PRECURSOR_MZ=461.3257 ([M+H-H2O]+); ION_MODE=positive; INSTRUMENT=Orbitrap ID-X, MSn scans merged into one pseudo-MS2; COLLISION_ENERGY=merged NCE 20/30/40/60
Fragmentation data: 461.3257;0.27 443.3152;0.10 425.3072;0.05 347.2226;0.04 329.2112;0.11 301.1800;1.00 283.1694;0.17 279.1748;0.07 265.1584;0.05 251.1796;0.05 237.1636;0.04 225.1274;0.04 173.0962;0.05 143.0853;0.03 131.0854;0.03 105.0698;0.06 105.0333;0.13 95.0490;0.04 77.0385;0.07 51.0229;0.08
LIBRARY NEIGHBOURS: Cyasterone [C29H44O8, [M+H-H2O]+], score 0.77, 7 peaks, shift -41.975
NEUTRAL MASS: 478.3294
CANDIDATE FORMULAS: C22H47FN6S2 (+0.5 ppm), C28H46O6 (-0.9 ppm), C29H42N4O2 (-3.7 ppm), C26H45F3O4 (+4.2 ppm), C32H46OS (+4.3 ppm); 26 CHNOPSFCl formulas within 5 ppm
FORMULA: C28H46O6
SMILES: CC(C)C(C)CC(O)C(C)(O)C1CCC2(O)C3=CC(=O)C4CC(O)C(O)CC4(C)C3CCC12C
MAIN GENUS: Polyporus
